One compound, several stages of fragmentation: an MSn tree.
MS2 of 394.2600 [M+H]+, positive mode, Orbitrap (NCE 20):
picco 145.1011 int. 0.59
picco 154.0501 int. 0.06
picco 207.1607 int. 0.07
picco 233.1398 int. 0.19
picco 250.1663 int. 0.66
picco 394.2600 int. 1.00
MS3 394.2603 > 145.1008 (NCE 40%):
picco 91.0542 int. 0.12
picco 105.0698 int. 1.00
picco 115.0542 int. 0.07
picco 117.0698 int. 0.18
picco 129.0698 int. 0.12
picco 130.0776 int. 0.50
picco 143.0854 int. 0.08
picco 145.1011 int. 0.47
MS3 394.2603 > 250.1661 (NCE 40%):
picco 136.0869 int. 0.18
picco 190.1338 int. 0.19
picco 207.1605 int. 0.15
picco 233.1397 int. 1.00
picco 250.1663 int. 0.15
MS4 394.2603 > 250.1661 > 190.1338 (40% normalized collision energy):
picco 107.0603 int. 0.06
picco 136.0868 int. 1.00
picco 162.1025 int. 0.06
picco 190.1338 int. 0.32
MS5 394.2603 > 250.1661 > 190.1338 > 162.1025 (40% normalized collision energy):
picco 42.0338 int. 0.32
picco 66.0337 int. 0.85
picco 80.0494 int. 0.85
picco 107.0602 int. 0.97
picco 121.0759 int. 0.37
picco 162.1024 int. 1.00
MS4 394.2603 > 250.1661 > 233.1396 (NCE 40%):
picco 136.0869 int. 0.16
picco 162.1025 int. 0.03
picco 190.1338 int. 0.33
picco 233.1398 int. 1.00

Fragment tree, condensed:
C23H32N5O+ -(C12H19N5O)-> C11H13+
C23H32N5O+ -(C11H12)-> C12H20N5O+ -(CH4N2O)-> C11H16N3+ -(C2H4)-> C9H12N3+
C23H32N5O+ -(C11H12)-> C12H20N5O+ -(H3N)-> C12H17N4O+
{"formula": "C23H31N5O", "smiles": "Cc1ccc2c(c1)C(NC(=O)NC1CCN(c3cc(C)nc(C)n3)CC1)CCC2"}
